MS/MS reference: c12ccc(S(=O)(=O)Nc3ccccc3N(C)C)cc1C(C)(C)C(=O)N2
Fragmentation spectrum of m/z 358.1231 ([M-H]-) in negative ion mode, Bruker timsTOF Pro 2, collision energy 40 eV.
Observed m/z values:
msms:
- {moz: 144.0454, intensity: 4}
- {moz: 145.0536, intensity: 16}
- {moz: 159.0690, intensity: 100}
- {moz: 160.0399, intensity: 4}
- {moz: 175.0633, intensity: 30}
- {moz: 209.0137, intensity: 9}
- {moz: 209.0189, intensity: 3}
- {moz: 210.0230, intensity: 13}
- {moz: 224.0391, intensity: 51}
- {moz: 264.1131, intensity: 6}
- {moz: 343.0983, intensity: 4}
- {moz: 358.1239, intensity: 33}
Collision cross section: 185.2
